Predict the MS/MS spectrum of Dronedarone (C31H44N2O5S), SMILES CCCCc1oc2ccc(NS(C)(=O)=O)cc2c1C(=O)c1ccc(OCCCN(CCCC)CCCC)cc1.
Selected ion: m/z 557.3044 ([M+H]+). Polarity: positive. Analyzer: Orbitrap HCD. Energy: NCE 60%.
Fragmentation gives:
big peaks, >30%:
58.065	100.112 [C6H14N+]
mid-size peaks, 5-30%:
44.049	86.096 [C5H12N+]	114.127 [C7H16N+]	142.159 [C9H20N+]
small peaks, <5%:
57.070 [C4H9+]	72.080 [C4H10N+]	128.143 [C8H18N+]	170.190 [C11H24N+]
